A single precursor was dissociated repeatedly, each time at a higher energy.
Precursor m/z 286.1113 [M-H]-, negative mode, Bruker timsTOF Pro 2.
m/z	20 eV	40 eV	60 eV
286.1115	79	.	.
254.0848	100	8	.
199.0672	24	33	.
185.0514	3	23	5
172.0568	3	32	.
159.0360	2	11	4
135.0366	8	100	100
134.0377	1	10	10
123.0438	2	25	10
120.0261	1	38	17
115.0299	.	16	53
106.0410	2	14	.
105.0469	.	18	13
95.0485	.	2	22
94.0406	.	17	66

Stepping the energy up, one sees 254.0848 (C13H9FN5-) lose its lead to 135.0366 (C7H4FN2-).
Q: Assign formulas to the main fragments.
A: 254.0848 C13H9FN5-; 199.0672 C12H8FN2-; 185.0514 C11H6FN2-; 172.0568 C11H7FN-; 159.0360 C9H4FN2-; 135.0366 C7H4FN2-; 134.0377 C6H4N3O-; 123.0438 C5H5N3O-
Q: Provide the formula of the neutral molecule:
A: C14H14FN5O
Q: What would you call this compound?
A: 2-fluoro-6-[(3S,4S)-3-methoxy-4-(1H-1,2,3-triazol-4-yl)pyrrolidin-1-yl]benzonitrile
Q: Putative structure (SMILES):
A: c1(N2CC(OC)C(c3c[nH]nn3)C2)cccc(F)c1C#N
